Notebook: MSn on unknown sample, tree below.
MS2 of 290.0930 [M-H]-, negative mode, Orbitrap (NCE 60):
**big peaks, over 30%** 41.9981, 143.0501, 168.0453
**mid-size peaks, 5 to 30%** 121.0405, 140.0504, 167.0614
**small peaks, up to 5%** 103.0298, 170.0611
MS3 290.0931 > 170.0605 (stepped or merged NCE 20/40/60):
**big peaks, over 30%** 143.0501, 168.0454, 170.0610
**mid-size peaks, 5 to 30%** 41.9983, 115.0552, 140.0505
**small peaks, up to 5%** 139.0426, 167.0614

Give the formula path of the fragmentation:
C17H12N3O2- -(C6H4N2O)-> C11H8NO-
Question: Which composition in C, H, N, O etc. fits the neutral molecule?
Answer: C17H13N3O2
Question: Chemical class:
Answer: Naphthalenes / Naphthols and derivatives
Question: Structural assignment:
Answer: N(N=Cc1c(O)ccc2ccccc12)C(=O)c1ccncc1
